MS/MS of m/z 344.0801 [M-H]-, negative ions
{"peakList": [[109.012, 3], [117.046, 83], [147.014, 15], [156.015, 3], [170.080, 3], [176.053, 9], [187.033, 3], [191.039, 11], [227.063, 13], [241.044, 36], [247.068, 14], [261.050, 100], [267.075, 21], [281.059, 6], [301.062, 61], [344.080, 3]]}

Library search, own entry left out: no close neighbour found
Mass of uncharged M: 345.0871
Formula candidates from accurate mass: C13H14F3N5OS (+0.8 ppm), C15H20FNO3S2 (+1.5 ppm), C10H16ClN9OS (-3.8 ppm), C13H17FN3O5P (-4.7 ppm); 83 CHNOPSFCl formulas within 10 ppm
Assigned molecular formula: C13H14F3N5OS
What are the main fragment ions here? 191.039 C8H7N4S-
Assigned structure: CC(SCc1nnnn1-c1ccccc1)C(=O)NCC(F)(F)F
MS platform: Bruker timsTOF Pro 2
CE: stepped 20/40/60 eV
CCS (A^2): 177.8
